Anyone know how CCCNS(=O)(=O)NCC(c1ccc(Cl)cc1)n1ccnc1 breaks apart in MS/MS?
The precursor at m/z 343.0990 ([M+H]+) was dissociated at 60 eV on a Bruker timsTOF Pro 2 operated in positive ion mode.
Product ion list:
strong (>30%): 118.066 [C8H8N+] 119.074 [C8H9N+]
medium (5-30%): 69.046 [C3H5N2+] 91.055 [C7H7+] 117.058 [C8H7N+] 154.043
weak (<5%): 102.048 [C8H6+] 125.016 [C7H6Cl+]
Ion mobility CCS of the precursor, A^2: 182.3
